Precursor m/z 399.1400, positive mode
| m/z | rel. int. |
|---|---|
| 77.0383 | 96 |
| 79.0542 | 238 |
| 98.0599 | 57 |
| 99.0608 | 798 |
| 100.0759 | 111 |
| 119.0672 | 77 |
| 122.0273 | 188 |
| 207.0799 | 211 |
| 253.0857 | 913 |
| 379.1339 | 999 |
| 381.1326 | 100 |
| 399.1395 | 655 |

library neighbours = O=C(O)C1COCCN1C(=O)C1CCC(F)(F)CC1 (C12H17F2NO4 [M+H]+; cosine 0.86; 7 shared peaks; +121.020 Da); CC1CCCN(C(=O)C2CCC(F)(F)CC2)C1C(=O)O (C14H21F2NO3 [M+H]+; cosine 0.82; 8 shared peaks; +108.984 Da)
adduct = [M+H]+
neutral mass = 398.1323
candidate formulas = C15H24F2N2O6S (+1.0 ppm), C9H23ClF3N8O2P (+1.3 ppm), C15H25Cl2F5N2 (+3.1 ppm), C16H25F2O7P (+5.3 ppm); 160 CHNOPSFCl formulas within 10 ppm
formula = C15H24F2N2O6S
precursor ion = C15H25F2N2O6S+
diagnostic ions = 100.0759 = methylene-morpholinium
name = 2-(N-{[4-(4,4-difluorocyclohexanecarbonyl)morpholin-2-yl]methyl}methanesulfonamido)acetic acid
smiles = CS(=O)(=O)N(CC(=O)O)CC1CN(C(=O)C2CCC(F)(F)CC2)CCO1
instrument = Bruker timsTOF Pro 2
collision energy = 20/40/60 eV combined
ccs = 185.0
